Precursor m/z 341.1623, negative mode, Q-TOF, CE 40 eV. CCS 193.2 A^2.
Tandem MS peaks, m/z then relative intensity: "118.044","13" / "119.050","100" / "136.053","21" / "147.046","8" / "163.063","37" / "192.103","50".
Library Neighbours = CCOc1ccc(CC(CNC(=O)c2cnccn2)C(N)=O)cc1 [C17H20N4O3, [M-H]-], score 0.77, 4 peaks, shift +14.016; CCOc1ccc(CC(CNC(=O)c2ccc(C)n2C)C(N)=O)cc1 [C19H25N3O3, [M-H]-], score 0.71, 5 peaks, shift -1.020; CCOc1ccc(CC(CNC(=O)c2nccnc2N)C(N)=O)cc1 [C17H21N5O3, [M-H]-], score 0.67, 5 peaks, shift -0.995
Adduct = [M-H]-
Neutral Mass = 342.1692
Candidate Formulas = C18H22N4O3 (+1.1 ppm), C14H27FO8 (+1.7 ppm), C18H30O2S2 (+2.5 ppm); 49 CHNOPSFCl formulas within 10 ppm
Formula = C18H22N4O3
Smiles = CCOc1ccc(CC(CNC(=O)c2cnc(C)cn2)C(N)=O)cc1
